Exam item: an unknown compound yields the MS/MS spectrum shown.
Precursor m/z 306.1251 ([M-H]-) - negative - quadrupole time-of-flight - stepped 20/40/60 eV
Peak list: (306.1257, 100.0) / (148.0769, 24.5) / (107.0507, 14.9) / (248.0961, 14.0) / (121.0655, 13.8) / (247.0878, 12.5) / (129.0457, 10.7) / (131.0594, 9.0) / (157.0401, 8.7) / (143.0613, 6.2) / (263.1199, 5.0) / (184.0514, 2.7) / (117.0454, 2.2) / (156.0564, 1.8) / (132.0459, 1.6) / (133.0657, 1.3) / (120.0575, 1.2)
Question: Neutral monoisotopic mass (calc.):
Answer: 307.1321
Question: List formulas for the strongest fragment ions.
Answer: 248.0961 C16H12N2O-; 247.0878 C16H11N2O-; 148.0769 C9H10NO-; 121.0655 C8H9O-; 107.0507 C7H7O-
Question: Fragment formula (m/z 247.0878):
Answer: C16H11N2O-
Question: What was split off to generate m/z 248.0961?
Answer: C2H4NO
Question: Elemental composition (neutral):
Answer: C18H17N3O2
Question: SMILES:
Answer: Cc1ccc2c(c1)C(NC(=O)Cc1c[nH]c3ncccc13)CO2
